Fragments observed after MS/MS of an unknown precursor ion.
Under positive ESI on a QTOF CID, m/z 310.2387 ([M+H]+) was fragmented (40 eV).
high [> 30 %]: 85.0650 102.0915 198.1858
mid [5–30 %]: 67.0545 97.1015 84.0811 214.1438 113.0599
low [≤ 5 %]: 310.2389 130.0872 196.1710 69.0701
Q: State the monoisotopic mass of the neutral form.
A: 309.2304
Q: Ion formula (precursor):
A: C18H32NO3+
Q: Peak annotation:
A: 214.1438 C11H20NO3+, 198.1858 C12H24NO+, 113.0599 C6H9O2+, 102.0915 C5H12NO+, 97.1015 C7H13+, 85.0650 C5H9O+, 84.0811 C5H10N+, 67.0545 C5H7+
Q: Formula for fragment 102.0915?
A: C5H12NO+
Q: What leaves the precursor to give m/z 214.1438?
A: C7H12
Q: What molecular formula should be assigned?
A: C18H31NO3
Q: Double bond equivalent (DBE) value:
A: 4
Q: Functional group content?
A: amide
Q: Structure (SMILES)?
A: CC1CCC(N(CC2CCCO2)C(=O)C2CCOCC2)CC1
